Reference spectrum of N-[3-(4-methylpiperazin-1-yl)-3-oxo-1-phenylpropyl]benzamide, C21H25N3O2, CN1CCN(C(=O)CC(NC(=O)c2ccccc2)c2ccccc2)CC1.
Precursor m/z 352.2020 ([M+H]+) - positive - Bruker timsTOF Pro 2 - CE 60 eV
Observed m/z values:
m/z,rel. int.
77.0393,43
82.0654,3
85.0770,5
98.0844,9
99.0925,6
101.1081,13
103.0549,59
105.0343,100
127.0876,20
131.0500,28
CCS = 186.5
